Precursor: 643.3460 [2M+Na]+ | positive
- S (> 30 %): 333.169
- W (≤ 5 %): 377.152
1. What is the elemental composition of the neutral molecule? C18H22N4O
2. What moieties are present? amide, benzene ring, piperidine
3. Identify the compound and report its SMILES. Cc1ccccc1C(=O)N1CCCC(c2n[nH]c(C3CC3)n2)C1
4. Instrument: Bruker timsTOF Pro 2
5. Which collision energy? stepped 20/40/60 eV
6. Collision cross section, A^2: 244.0
